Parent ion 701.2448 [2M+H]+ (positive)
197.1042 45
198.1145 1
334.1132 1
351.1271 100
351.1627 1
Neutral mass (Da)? 350.1190. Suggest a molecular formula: C16H16F2N4O3. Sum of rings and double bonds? 10. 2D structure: Nc1nnc(C23COCC2CN(C(=O)Cc2ccc(F)cc2F)C3)o1. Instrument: Bruker timsTOF Pro 2. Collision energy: 40 eV. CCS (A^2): 239.8.
